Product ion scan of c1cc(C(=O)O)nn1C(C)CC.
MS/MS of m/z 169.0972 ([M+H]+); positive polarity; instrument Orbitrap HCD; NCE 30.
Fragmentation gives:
57.0700 0.227 C4H9+,
95.0241 1.000 C4H3N2O+,
109.0150 0.039 C5H3NO2+,
109.0757 0.049 C6H9N2+,
113.0346 0.407 C4H5N2O2+,
123.0914 0.058 C7H11N2+,
151.0867 0.054 C8H11N2O+,
169.0972 0.186 C8H13N2O2+
